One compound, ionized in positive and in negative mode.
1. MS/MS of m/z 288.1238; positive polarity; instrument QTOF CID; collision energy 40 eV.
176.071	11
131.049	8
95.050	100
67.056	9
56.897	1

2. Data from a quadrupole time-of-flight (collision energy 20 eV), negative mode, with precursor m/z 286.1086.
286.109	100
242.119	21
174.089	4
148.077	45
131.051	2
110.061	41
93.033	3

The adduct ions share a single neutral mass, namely 287.1165 from 288.1238 as [M+H]+; 287.1159 from 286.1086 as [M-H]-.
Q: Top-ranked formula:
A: C16H17NO4
Q: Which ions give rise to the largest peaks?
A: from the [M-H]- precursor, 242.119 C15H16NO2-, 148.077 C9H10NO-, 110.061 C6H8NO-
Q: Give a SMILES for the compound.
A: CC(NC(=O)CCc1ccc(C(=O)O)cc1)c1ccco1
